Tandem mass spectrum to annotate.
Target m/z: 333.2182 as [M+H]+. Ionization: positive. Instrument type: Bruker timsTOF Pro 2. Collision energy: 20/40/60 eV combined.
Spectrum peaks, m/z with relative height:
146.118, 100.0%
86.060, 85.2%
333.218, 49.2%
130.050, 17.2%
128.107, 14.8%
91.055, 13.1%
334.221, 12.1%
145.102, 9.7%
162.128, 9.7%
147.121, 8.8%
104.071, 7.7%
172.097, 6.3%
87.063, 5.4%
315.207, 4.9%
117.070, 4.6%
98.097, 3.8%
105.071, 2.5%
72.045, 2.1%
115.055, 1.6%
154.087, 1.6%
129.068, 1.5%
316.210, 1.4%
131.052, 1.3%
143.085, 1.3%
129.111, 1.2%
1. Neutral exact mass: 332.2100
2. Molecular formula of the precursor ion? C19H29N2O3+
3. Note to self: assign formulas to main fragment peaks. 146.118 C7H16NO2+, 145.102 C11H13+, 128.107 C7H14NO+, 91.055 C7H7+, 86.060 C4H8NO+
4. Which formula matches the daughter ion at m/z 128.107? C7H14NO+
5. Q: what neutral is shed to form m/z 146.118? C12H13NO
6. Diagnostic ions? 91.055 = benzyl/tropylium
7. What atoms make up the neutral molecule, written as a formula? C19H28N2O3
8. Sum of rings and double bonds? 7
9. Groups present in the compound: alcohol, urea, benzene ring, morpholine
10. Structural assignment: CC(O)CC1COCCN1C(=O)NCC1(Cc2ccccc2)CC1
